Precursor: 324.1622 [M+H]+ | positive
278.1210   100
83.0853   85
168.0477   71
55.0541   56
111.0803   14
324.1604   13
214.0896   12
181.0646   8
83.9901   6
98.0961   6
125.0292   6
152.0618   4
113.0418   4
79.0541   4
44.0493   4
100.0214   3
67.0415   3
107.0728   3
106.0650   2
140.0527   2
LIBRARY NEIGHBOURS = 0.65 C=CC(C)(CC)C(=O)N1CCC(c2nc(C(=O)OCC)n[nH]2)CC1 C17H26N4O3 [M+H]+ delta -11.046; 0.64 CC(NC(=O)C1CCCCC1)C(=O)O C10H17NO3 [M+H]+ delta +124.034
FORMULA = C17H25NO3S
FRAGMENTS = 278.1210 C15H20NO2S+; 168.0477 C8H10NOS+; 83.0853 C6H11+
NEUTRAL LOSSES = C2H6O (ethanol) to 278.1210
SMILES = CCOC(=O)c1cc(C(C)C)sc1NC(=O)C1CCCCC1
INSTRUMENT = Orbitrap ID-X, MSn scans merged into one pseudo-MS2
COLLISION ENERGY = merged NCE 15/20/30/40/45/60
